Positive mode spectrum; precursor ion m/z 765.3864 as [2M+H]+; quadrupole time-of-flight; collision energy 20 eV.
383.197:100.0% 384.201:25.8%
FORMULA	C22H26N2O4
FRAGMENTS	383.197 C22H27N2O4+
